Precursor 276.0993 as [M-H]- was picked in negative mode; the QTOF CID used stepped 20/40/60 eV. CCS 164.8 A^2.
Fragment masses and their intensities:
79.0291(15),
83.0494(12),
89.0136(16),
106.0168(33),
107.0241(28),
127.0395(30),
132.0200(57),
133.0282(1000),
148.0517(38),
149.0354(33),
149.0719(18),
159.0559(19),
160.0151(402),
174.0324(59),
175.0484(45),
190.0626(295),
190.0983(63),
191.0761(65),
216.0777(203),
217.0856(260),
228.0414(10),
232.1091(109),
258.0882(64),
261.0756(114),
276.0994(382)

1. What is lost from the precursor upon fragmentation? CH3 (a methyl radical) to 261.0756; CO2 (carbon dioxide) to 232.1091; C2H4O2 (acetic acid) to 216.0777
2. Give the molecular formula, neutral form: C13H15N3O4
3. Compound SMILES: Cc1noc2ncc(NC(=O)CC(C)CC(=O)O)cc12
4. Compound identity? 3-methyl-4-({3-methyl-[1,2]oxazolo[5,4-b]pyridin-5-yl}carbamoyl)butanoic acid
